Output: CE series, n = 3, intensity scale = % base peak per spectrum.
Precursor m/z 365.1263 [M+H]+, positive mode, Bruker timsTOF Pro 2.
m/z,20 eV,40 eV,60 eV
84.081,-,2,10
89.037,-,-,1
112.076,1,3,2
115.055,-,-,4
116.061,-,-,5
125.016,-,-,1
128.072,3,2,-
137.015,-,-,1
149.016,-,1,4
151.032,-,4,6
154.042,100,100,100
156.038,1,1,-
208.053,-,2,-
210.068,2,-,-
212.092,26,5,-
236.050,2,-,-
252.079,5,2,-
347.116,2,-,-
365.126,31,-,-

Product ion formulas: 212.092 C10H14NO4+; 154.042 C8H9ClN+. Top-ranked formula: C18H21ClN2O4. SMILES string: CN1C(=O)CC(C(=O)N2CCCC(C(=O)O)C2)C1c1cccc(Cl)c1.
